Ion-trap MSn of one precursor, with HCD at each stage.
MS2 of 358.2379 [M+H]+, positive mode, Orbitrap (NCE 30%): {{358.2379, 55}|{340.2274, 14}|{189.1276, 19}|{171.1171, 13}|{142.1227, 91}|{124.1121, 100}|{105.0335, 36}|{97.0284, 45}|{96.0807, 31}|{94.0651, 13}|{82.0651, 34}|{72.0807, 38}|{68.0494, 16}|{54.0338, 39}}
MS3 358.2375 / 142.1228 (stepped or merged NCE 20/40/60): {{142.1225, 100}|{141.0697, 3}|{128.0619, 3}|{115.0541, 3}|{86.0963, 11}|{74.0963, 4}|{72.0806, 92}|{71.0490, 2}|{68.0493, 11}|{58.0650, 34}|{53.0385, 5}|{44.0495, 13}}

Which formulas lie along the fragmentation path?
C22H32NO3+, minus C14H16O2 gives C8H16NO+
Question: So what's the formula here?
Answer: C22H31NO3
Question: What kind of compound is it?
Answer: Benzenoids > Benzene and substituted derivatives
Question: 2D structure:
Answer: CCN(CC)CC#CCOC(=O)C(O)(c1ccccc1)C1CCCCC1
Question: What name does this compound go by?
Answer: oxybutynin
